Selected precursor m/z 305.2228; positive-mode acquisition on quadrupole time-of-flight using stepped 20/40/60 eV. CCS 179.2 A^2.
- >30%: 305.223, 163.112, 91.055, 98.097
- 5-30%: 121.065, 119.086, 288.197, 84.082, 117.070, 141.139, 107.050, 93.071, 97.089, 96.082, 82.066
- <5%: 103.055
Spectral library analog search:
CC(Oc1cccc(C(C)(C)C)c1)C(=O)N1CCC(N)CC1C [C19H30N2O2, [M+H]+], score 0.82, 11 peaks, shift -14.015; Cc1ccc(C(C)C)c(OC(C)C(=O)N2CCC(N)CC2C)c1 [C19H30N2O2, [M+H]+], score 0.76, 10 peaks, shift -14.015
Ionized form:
[M+H]+
Assigned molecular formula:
C18H28N2O2
SMILES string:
CC(Oc1cccc(C(C)C)c1)C(=O)N1CCC(N)CC1C
Identity:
1-(4-amino-2-methylpiperidin-1-yl)-2-[3-(propan-2-yl)phenoxy]propan-1-one
